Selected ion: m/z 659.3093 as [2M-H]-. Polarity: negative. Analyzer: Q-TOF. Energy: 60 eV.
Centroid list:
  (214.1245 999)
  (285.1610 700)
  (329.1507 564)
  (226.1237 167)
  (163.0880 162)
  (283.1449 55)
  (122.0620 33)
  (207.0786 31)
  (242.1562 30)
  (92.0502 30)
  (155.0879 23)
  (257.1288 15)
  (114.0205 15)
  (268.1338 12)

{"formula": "C18H22N2O4", "groups": "carboxylic acid; amide; benzene ring", "name": "2-({4-[2-(cyclohex-1-en-1-yl)acetamido]phenyl}formamido)propanoic acid", "smiles": "CC(NC(=O)c1ccc(NC(=O)CC2=CCCCC2)cc1)C(=O)O"}
